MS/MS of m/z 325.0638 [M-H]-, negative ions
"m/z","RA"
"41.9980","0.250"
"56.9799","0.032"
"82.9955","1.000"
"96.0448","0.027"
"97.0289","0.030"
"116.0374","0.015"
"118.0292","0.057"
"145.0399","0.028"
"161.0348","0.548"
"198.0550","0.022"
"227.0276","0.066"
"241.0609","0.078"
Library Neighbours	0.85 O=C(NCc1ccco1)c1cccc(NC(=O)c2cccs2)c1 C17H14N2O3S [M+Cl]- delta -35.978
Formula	C17H14N2O3S
Precursor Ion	C17H13N2O3S-
Fragments	241.0609 C13H9N2O3-; 227.0276 C12H7N2OS-; 161.0348 C8H5N2O2-; 82.9955 C4H3S-; 41.9980 CNO-
Name	N-(2-{[(2-furylmethyl)amino]carbonyl}phenyl)-2-thiophenecarboxamide
Smiles	O=C(Nc1ccccc1C(=O)NCc1ccco1)c1cccs1
Instrument	Orbitrap ID-X
Collision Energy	60% (normalized)
